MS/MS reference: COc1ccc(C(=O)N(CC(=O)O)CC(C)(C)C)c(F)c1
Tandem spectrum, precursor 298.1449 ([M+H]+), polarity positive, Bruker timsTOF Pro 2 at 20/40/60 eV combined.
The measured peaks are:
mz,intensity,formula
77.0402,2,
95.0302,8,C6H4F+
110.0172,10,C6H3FO+
153.0357,100,C8H6FO2+
